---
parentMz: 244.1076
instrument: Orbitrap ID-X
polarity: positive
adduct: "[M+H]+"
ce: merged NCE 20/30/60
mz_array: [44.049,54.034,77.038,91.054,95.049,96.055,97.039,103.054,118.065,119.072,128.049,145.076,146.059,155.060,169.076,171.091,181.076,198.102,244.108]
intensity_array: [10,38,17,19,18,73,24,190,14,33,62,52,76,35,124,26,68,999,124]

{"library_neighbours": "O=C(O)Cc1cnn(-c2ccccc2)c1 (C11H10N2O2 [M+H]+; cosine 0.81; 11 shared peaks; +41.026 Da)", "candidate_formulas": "C10H17ClF3N (+0.7 ppm), C8H14ClN7 (+1.7 ppm), C13H13N3O2 (-1.9 ppm), C5H15ClFN7O (-3.0 ppm), C8H13F4N3O (+3.5 ppm)", "formula": "C13H13N3O2", "fragments": "198.102 C12H12N3+, 181.076 C12H9N2+, 146.059 C9H8NO+, 103.054 C8H7+, 96.055 C4H6N3+", "neutral_losses": "CH2O2 (formic acid (or H2O + CO)) to 198.102", "class": "Amino acids, peptides, and analogues", "groups": "carboxylic acid, benzene ring, pyrimidine", "smiles": "O=C(O)C(Cc1ccccc1)Nc1ncccn1"}
